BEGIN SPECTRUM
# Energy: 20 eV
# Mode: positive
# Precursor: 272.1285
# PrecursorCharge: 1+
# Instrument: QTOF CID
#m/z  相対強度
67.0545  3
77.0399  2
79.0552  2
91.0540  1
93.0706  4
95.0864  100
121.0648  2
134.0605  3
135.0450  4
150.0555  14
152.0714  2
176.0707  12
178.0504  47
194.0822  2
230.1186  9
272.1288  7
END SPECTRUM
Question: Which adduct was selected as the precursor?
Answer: [M+H-CH3OH]+
Question: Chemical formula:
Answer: C17H21NO4
Question: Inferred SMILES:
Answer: N(C(=O)CC1=CCCCC1)c1cc(COC)cc(C(=O)O)c1
